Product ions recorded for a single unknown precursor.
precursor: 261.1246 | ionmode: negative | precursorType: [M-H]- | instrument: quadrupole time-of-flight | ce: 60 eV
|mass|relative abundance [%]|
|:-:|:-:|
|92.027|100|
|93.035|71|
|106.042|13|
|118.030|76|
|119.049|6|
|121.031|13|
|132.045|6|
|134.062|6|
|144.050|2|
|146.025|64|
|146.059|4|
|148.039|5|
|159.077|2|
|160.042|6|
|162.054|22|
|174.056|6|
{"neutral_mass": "262.1317", "precursor_ion": "C14H17N2O3-", "formula": "C14H18N2O3", "rdbe": "7", "smiles": "CC(=O)N1CCCN(C(=O)c2cccc(O)c2)CC1"}
